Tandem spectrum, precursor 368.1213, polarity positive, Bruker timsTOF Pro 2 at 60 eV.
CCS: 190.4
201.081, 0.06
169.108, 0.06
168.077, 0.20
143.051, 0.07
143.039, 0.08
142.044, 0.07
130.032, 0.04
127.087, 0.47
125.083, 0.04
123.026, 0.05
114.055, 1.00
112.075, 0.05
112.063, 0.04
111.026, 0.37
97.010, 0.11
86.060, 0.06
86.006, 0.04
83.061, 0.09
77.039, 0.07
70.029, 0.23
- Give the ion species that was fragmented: [M+H]+
- What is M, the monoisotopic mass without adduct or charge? 367.1137
- What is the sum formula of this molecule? C15H21N5O2S2
- Substructures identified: amide, thioether, morpholine, thiophene
- Structural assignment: Cn1c(SCC(=O)NCCc2cccs2)nnc1N1CCOCC1
